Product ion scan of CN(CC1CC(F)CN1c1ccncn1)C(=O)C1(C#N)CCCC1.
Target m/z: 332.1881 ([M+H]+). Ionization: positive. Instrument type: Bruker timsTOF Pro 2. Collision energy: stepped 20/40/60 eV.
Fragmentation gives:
67.0545	5	C5H7+
80.0370	2	C4H4N2+
82.0656	4	C5H8N+
94.0654	7	C6H8N+
96.0558	3	C4H6N3+
108.0559	6	C5H6N3+
120.0558	5	C6H6N3+
121.0639	5	C8H9O+
132.0580	3
133.0761	4	C8H9N2+
134.0733	2
135.0923	3
146.0716	6	C8H8N3+
160.0875	31
167.0857	6
180.0937	15	C9H11FN3+
217.1342	3	C13H17N2O+
312.1825	3	C17H22N5O+
332.1890	100	C17H23FN5O+
Ion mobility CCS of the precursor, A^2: 172.5
